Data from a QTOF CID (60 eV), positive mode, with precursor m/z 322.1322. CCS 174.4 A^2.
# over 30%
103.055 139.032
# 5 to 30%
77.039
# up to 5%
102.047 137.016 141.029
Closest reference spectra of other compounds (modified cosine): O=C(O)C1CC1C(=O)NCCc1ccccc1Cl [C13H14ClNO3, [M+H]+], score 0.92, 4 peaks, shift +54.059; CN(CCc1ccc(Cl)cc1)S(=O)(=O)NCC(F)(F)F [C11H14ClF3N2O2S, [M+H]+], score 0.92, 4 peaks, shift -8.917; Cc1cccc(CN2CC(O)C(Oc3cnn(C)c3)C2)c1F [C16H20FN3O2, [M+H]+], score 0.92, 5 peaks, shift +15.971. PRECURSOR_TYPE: [M+H]+. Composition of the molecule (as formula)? C16H20ClN3O2. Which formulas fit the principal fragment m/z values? 139.032 C8H8Cl+; 103.055 C8H7+; 77.039 C6H5+. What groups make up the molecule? alcohol, tertiary amine, benzene ring, pyrrolidine, pyrazole, aryl chloride. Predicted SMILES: Cc1cccc(Cl)c1CN1CC(O)C(Oc2cnn(C)c2)C1. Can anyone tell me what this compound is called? (3R,4R)-1-[(2-chloro-6-methylphenyl)methyl]-4-[(1-methyl-1H-pyrazol-4-yl)oxy]pyrrolidin-3-ol.
